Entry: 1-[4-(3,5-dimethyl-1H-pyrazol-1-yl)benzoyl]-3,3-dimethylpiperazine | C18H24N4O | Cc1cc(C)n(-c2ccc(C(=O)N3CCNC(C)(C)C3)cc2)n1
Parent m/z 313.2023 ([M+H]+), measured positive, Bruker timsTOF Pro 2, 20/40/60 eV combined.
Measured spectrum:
**large (>30%)** 199.0876 313.2038
**medium (5-30%)** 130.0660 171.0924 172.0997
**small (<5%)** 103.0549 132.0699 141.1031 144.0818 156.0698 170.0852 228.1137 242.1298
